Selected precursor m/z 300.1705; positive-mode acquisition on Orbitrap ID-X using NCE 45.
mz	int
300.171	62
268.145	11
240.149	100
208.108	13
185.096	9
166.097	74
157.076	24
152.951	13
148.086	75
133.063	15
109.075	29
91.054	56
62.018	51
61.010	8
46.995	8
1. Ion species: [M+H]+
2. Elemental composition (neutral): C17H21N3O2
3. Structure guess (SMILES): COC(=O)C1CCc2nnc(Cc3ccccc3C)n2CC1
